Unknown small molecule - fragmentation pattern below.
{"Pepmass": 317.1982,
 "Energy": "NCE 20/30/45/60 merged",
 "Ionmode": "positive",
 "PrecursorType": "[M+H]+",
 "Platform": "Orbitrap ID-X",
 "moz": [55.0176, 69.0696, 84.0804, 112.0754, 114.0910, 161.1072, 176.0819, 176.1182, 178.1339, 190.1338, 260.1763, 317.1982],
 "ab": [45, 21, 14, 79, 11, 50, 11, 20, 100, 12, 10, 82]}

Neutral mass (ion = [M+H]+): 317.1982 - 1.0073 = 316.1909 Da.
Only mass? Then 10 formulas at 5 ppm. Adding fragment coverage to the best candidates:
C14H25FN4O3 -0.5 ppm, 75%
C8H26FN8O2P +2.8 ppm, 67%
C17H24N4O2 +3.2 ppm, 100%
Top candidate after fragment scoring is C17H24N4O2 at +3.2 ppm with RDBE 8.
Fragment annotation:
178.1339 C10H16N3+, loss of C7H9NO2
176.1182 C10H14N3+, loss of C7H11NO2
161.1072 C10H13N2+, loss of C7H12N2O2
112.0754 C6H10NO+, loss of C11H15N3O
84.0804 C5H10N+, loss of C12H15N3O2; tetrahydropyridinium (piperidine type)
69.0696 C5H9+, loss of C12H16N4O2
55.0176 C3H3O+, loss of C14H22N4O
With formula C17H24N4O2, the structure that explains the spectrum is C1(=O)CCC(C)(C(=O)N2CCC(c3nccc(C)n3)CC2)CN1.
